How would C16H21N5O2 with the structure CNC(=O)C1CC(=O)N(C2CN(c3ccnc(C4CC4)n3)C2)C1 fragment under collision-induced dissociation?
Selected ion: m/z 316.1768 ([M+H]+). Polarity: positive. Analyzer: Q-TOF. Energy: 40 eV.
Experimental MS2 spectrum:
large (over 30%)	148.088	174.103
medium (5 to 30%)	80.049	81.045	107.060	119.061	126.055	133.064	298.167	316.177
